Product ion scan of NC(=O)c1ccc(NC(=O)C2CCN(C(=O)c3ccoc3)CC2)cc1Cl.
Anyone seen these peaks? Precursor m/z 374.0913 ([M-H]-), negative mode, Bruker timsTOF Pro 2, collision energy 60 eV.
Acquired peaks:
strong (>30%): 90.035 133.041 169.018
medium (5-30%): 126.011
weak (<5%): 67.019 91.031 110.025 148.076 178.089
CCS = 194.5
